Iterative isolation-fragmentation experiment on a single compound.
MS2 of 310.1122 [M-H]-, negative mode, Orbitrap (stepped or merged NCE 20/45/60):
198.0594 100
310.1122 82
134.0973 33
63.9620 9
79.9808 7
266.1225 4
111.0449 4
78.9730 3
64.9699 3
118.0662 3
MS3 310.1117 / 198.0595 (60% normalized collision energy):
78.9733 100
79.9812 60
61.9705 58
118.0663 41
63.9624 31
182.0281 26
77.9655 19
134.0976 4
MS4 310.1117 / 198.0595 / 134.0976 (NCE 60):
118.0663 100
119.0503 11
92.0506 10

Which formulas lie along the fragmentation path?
C15H20NO4S-, minus C6H8O2 gives C9H12NO2S-
Q: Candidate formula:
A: C15H21NO4S
Q: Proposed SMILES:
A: CC(C)c1ccc(S(=O)(=O)NC2CCC(C(=O)O)C2)cc1
Q: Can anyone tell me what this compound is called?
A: rac-(1R,3S)-3-[4-(propan-2-yl)benzenesulfonamido]cyclopentane-1-carboxylic acid
